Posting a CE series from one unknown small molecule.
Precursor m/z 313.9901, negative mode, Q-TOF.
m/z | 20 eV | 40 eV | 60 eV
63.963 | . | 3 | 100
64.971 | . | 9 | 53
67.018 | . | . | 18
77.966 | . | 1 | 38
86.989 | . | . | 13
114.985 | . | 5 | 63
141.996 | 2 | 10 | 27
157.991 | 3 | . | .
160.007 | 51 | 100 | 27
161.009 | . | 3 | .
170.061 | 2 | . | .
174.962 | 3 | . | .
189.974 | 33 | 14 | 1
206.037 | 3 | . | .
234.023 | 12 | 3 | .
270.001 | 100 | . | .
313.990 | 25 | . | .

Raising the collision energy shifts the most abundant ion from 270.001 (C11H9ClNO3S-) to 63.963 (O2S-).
Adduct	[M-H]-
Fragments	270.001 C11H9ClNO3S-, 234.023 C11H8NO3S-, 189.974 C6H5ClNO2S-, 160.007 C5H6NO3S-, 141.996 C5H4NO2S-, 77.966 NO2S-, 67.018 C4H3O-, 64.971 HO2S-
Formula	C12H10ClNO5S
Smiles	O=C(O)c1ccc(Cl)c(S(=O)(=O)NCc2ccco2)c1
Name	4-chloro-3-{[(furan-2-yl)methyl]sulfamoyl}benzoic acid
